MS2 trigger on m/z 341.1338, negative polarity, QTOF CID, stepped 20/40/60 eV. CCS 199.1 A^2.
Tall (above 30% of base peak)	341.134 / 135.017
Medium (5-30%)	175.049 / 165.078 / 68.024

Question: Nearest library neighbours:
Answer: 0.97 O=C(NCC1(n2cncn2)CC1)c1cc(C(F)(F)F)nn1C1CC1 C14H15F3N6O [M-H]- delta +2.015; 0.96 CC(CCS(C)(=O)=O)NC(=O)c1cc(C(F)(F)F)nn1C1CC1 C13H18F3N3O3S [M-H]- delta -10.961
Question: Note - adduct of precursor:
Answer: [M-H]-
Question: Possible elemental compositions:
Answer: C14H17F3N6O (-1.5 ppm), C11H18F4N6O2 (-4.9 ppm), C16H20F2N2O4 (+5.7 ppm), C12H27N2O5PS (+9.5 ppm); 65 CHNOPSFCl formulas within 10 ppm
Question: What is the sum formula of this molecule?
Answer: C14H17F3N6O
Question: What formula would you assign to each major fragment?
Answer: 175.049 C7H6F3N2-, 165.078 C7H9N4O-, 135.017 C4H2F3N2-, 68.024 C2H2N3-
Question: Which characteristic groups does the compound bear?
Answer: amide, pyrazole, trifluoromethyl
Question: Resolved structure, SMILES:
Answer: CC(NC(=O)c1cc(C(F)(F)F)nn1C1CC1)C(C)n1cncn1
